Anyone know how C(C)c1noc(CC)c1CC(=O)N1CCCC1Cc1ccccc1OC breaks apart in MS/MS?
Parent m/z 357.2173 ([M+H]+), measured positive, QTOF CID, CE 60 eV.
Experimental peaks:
82.0657,0.077|91.0547,1.000|93.0702,0.085|
110.0604,0.259|121.0652,0.324|138.0923,0.049|
145.0653,0.056|147.0810,0.051
